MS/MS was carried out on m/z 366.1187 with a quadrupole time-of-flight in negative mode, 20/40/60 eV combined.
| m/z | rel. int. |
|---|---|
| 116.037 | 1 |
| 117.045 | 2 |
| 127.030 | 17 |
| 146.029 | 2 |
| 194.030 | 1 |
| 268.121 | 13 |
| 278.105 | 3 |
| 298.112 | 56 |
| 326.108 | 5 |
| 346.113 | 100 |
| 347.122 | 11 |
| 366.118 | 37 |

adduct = [M-H]-
neutral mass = 367.1256
formula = C16H16F3N5O2
fragments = 347.122 C16H15F2N5O2-; 346.113 C16H14F2N5O2-; 127.030 C8H3N2-
smiles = CC(NC(=O)c1ccc2c(c1)[nH]c(=O)n2CC(F)(F)F)c1cnn(C)c1
